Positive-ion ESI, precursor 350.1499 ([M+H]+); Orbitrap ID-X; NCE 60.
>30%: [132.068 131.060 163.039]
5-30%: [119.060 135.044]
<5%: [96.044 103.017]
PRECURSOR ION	C20H20N3O3+
FRAGMENTS	163.039 C9H7O3+; 132.068 C8H8N2+; 131.060 C8H7N2+
FORMULA	C20H19N3O3
SMILES	c1cccc2ncc(CN(C(=O)c3ccc(C(=O)OC)cc3)C3CC3)n12
